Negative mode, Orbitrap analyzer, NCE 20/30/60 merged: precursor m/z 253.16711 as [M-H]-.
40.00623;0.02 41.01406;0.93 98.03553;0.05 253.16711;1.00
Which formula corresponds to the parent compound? C12H22N4O2. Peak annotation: 98.03553 C3H4N3O-. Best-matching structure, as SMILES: C(CC)(CCCC)CNC(=O)c1nn(C)c(=O)[nH]1.
